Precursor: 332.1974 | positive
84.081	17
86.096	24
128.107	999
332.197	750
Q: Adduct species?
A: [M+H]+
Q: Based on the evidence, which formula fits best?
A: C18H25N3O3
Q: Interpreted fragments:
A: 128.107 C7H14NO+
Q: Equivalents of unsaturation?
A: 8
Q: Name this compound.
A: 2-(2-methyl-1,4-oxazepan-4-yl)-N-[2-(2-oxopyrrolidin-1-yl)phenyl]acetamide
Q: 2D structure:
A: C1CCN(c2ccccc2NC(=O)CN2CCCOC(C)C2)C1=O
Q: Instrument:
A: Bruker timsTOF Pro 2
Q: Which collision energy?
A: 20 eV
Q: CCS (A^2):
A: 176.3
